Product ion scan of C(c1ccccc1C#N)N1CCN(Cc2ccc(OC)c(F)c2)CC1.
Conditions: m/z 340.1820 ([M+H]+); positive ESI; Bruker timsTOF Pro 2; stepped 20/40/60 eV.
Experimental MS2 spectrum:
77.0386 / 7, 96.0371 / 3, 105.0338 / 5,
139.0559 / 100, 200.1191 / 2, 340.1825 / 10
